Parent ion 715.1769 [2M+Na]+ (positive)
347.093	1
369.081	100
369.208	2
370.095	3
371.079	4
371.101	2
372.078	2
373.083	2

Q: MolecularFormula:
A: C16H18N4OS2
Q: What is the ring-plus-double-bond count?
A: 10
Q: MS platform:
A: Bruker timsTOF Pro 2
Q: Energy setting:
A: 20 eV
